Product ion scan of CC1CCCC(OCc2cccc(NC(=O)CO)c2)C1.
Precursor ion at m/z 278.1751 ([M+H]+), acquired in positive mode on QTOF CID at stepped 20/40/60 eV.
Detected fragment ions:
mass = [278.177,165.070,164.071,118.066,116.051,108.080,105.072,93.058,91.054,89.037,77.037]
relInt = [3.4,4.7,100.0,7.9,3.5,13.1,3.3,25.9,7.3,4.1,6.3]
CCS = 178.6
